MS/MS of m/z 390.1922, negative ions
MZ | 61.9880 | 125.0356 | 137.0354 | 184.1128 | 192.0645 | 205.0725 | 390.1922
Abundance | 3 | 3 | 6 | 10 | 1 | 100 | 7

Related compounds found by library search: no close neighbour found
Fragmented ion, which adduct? [M-H]-
Write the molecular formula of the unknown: C22H25N5O2
Which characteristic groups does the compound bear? lactam, aniline nitrogen, benzene ring, piperazine, pyrrolidine, imidazole
SMILES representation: CC(C)(C=C)C12CC3C(=O)NC(Cc4cnc[nH]4)C(=O)N3C1Nc1ccccc12
Library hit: 3,12-Dihydroroquefortine
Source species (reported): Penicillium roqueforti, Penicillium hirsutum
MS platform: Orbitrap ID-X
CE: 20% (normalized)
